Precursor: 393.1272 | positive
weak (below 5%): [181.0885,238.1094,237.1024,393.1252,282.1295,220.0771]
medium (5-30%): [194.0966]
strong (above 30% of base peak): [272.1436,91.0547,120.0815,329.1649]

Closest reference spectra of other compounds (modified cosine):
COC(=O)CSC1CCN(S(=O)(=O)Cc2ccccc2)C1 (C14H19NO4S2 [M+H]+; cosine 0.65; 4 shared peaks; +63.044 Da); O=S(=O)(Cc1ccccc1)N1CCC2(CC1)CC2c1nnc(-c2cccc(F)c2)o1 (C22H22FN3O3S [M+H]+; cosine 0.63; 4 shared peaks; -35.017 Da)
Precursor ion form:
[M+H]+
Which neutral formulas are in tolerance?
C22H20N2O3S (+1.2 ppm), C19H18F2N2O5 (+3.9 ppm), C14H19ClF2N6O3 (+6.1 ppm), C12H21F4N4O4P (-9.5 ppm); 165 CHNOPSFCl formulas within 10 ppm
Predicted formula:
C22H20N2O3S
What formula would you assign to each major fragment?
194.0966 C14H12N+; 120.0815 C8H10N+; 91.0547 C7H7+
Structure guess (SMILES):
O=C(CNS(=O)(=O)Cc1ccccc1)Nc1ccc2c(c1)Cc1ccccc1-2
Instrument:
Bruker timsTOF Pro 2
CE:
20 eV
CCS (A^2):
199.0
